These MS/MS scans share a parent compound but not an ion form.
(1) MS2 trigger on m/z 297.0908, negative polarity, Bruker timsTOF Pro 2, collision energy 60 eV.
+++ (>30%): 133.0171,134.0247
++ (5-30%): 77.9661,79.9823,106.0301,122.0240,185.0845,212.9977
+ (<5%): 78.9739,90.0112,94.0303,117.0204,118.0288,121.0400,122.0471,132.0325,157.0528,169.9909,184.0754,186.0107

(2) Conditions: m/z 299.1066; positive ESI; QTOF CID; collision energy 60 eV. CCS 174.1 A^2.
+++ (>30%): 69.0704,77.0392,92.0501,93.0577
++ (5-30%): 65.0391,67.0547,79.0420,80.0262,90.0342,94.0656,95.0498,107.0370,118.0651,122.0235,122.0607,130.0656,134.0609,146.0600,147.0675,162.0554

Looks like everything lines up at 298.0981 from 297.0908 as [M-H]-; 298.0993 from 299.1066 as [M+H]+ neutral.
Q: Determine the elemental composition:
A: C13H18N2O4S
Q: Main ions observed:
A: from the [M-H]- precursor, 212.9977 C7H5N2O4S-; 169.9909 C6H4NO3S-; 79.9823 H2NO2S-; 78.9739 HNO2S-; 77.9661 NO2S-
Q: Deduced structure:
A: C1CCCC1C(=O)Nc1cc(S(N)(=O)=O)ccc1OC
